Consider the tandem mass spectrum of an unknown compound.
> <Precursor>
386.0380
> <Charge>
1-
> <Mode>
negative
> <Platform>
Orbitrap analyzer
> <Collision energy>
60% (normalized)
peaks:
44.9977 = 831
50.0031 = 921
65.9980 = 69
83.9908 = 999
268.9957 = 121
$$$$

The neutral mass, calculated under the [M+HCOO]- assumption, is 386.0380 - 44.9982 = 341.0398 Da.
Of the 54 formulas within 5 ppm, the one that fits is C14H13ClFN3O2S (-0.9 ppm, RDBE 9).
Subformula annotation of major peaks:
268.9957 C11H7ClFN2OS-, loss of C4H7NO3
83.9908 C3H2NS-, loss of C12H12ClFN2O4
Conclusion: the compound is n1c(C(=O)NCc2ccc(F)c(Cl)c2)csc1C(=O)NCC, formula C14H13ClFN3O2S.
